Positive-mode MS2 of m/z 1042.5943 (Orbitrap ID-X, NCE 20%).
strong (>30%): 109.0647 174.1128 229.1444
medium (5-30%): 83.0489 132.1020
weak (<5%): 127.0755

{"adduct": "[M+H]+", "formula": "C53H87NO19", "fragments": "229.1444 C12H21O4+; 127.0755 C7H11O2+; 109.0647 C7H9O+; 83.0489 C5H7O+", "class": "Organic oxygen compounds > Organooxygen compounds > Carbohydrates and carbohydrate conjugates", "np_class": "Polyketides / Macrolides", "groups": "ester, lactone, ketone, aldehyde, alcohol, methoxy, tertiary amine", "smiles": "C1=CC(=O)C(C)CC(CC=O)C(OC2OC(C)C(OC3CC(C)(O)C(OC(=O)CC(C)C)C(C)O3)C(N(C)C)C2O)C(C)C(OC(C)=O)CC(=O)OC(CC)C(COC2OC(C)C(O)C(OC)C2OC)C=C1C", "name": "Tylvalosin"}
